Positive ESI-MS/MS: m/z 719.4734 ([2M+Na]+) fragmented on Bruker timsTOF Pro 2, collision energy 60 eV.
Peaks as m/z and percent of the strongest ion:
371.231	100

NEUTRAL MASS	348.2413
PRECURSOR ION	C40H64N4NaO6+
FRAGMENTS	371.231 C20H32N2NaO3+
FORMULA	C20H32N2O3
RDBE	6
GROUPS	alcohol, urea, benzene ring, morpholine
SMILES	CC(O)CC(CNC(=O)N1CC(C)(C)OC(C)(C)C1)c1ccccc1
NAME	N-(4-hydroxy-2-phenylpentyl)-2,2,6,6-tetramethylmorpholine-4-carboxamide
